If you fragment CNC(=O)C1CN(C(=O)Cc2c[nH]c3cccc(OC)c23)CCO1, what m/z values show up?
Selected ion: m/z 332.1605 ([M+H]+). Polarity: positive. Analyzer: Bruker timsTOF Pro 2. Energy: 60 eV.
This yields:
n, Ion m/z, RA
1, 77.0395, 118
2, 86.0609, 90
3, 103.0546, 231
4, 117.0579, 135
5, 128.0498, 52
6, 130.0657, 999
7, 132.0813, 110
8, 160.0764, 140
